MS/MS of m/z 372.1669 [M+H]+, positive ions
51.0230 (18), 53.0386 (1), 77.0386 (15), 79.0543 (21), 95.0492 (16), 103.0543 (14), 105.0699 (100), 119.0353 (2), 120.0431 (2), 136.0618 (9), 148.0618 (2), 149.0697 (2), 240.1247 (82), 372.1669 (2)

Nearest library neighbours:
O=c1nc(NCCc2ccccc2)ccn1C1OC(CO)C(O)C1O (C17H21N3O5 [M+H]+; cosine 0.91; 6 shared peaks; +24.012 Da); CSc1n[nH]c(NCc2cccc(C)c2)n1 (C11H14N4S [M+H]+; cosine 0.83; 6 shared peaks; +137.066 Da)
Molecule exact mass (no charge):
371.1594
Candidate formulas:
C18H21N5O4 (+0.7 ppm), C16H29ClF2NO2P (+1.0 ppm), C14H26FNO9 (+1.2 ppm), C18H29NO3S2 (+2.0 ppm), C16H26FN5S2 (-4.7 ppm); 36 CHNOPSFCl formulas within 5 ppm
Which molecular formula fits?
C18H21N5O4
Main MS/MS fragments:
240.1247 C13H14N5+, 136.0618 C5H6N5+, 105.0699 C8H9+, 103.0543 C8H7+, 79.0543 C6H7+, 77.0386 C6H5+, 51.0230 C4H3+
Indicative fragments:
136.0618 = protonated adenine; 77.0386 = phenyl
Present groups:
alcohol; benzene ring; imidazole; pyrimidine
Any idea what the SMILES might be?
OCC1OC(n2cnc3c(NCCc4ccccc4)ncnc32)C(O)C1O
MS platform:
Orbitrap ID-X, MSn scans merged into one pseudo-MS2
Energy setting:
stepped or merged NCE 20/30/40/60
